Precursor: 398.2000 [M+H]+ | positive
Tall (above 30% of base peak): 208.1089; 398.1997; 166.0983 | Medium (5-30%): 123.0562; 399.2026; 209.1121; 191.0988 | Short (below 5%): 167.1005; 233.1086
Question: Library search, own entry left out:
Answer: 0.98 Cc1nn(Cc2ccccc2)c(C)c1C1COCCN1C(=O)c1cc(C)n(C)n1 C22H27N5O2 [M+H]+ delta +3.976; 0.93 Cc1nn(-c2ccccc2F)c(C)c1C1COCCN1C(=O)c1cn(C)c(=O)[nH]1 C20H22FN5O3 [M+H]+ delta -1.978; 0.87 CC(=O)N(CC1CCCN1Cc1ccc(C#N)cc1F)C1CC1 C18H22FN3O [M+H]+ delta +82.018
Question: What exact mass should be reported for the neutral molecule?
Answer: 397.1914
Question: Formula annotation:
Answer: C21H24FN5O2
Question: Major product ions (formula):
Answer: 233.1086 C13H14FN2O+, 208.1089 C10H14N3O2+, 191.0988 C11H12FN2+
Question: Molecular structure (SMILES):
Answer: Cc1nn(-c2ccccc2F)c(C)c1C1COCCN1C(=O)c1cc(C)n(C)n1
Question: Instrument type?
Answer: Bruker timsTOF Pro 2
Question: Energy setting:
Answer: 20 eV
Question: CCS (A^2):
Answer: 198.7
